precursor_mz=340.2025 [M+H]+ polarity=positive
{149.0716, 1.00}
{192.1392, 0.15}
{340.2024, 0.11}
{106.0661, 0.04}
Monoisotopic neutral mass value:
339.1947
From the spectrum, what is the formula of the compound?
C20H25N3O2
Propose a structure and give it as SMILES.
Cc1cccc(CNC(=O)N2CCOC(CCc3ccccc3)C2)n1
Which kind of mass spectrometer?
Bruker timsTOF Pro 2
CE:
20 eV
Collision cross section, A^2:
181.5
